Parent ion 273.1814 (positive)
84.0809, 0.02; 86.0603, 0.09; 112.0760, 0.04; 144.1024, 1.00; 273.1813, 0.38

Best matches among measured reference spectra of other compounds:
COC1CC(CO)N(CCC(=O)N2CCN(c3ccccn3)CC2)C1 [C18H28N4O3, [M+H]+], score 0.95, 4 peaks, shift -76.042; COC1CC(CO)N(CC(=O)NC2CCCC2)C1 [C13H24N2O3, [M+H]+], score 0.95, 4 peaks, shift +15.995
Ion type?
[M+H]+
Based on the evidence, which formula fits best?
C13H24N2O4
What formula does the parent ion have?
C13H25N2O4+
Top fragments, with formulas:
144.1024 C7H14NO2+; 112.0760 C6H10NO+; 86.0603 C4H8NO+
Neutral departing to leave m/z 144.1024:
C6H11NO2
Unsaturation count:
3
State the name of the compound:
3-[(2S,4R)-2-(hydroxymethyl)-4-methoxypyrrolidin-1-yl]-1-(morpholin-4-yl)propan-1-one
Structure, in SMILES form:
COC1CC(CO)N(CCC(=O)N2CCOCC2)C1
MS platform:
Bruker timsTOF Pro 2
Which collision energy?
stepped 20/40/60 eV
CCS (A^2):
163.3
